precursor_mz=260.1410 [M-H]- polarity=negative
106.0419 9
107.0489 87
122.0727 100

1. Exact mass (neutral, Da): 261.1477
2. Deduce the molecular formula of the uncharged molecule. C14H19N3O2
3. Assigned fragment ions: 122.0727 C6H8N3-; 107.0489 C7H7O-; 106.0419 C5H4N3-
4. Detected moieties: carboxylic acid; pyrrolidine; pyrimidine
5. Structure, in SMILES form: CCc1cc(N2CC(C(=O)O)C(C3CC3)C2)ncn1
6. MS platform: Bruker timsTOF Pro 2
7. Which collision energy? 60 eV
8. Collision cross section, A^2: 170.7
